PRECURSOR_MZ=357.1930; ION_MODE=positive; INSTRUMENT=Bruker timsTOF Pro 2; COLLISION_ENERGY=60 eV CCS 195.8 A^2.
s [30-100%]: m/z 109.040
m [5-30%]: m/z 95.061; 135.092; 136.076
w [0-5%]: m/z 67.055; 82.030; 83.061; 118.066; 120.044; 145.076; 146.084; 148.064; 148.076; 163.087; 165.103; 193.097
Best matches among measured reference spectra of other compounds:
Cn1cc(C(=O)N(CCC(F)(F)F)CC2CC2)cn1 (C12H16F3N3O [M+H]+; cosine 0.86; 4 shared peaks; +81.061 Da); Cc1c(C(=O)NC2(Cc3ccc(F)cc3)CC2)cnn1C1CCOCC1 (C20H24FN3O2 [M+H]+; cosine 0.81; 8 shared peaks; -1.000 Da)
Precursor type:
[M+H]+
Chemical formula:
C19H24N4O3
MS2 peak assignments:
136.076 C8H10NO+, 109.040 C5H5N2O+, 95.061 C5H7N2+
Functional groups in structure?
amide, aniline nitrogen, benzene ring, pyrazole
Translate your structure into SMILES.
Cc1c(C(=O)Nc2ccc3c(c2)N(C)CCO3)cnn1C1CCOCC1
